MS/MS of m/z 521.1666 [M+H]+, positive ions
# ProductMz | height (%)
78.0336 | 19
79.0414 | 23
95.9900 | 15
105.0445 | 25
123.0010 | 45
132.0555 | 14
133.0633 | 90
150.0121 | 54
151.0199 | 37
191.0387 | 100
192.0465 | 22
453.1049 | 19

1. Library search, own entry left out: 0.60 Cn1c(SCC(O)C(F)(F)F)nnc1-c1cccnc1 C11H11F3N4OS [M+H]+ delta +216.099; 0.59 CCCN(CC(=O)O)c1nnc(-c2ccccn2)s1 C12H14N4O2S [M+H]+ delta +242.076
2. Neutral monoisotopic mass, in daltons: 520.1603
3. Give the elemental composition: C27H28N4O3S2
4. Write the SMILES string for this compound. Cc1cc(OCc2nnc(SC3CCCC3)n2-c2cccnc2)ccc1-c1ccc(S(C)(=O)=O)cc1
5. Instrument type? Orbitrap ID-X, MSn scans merged into one pseudo-MS2
6. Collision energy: NCE 20/30/40/60 merged
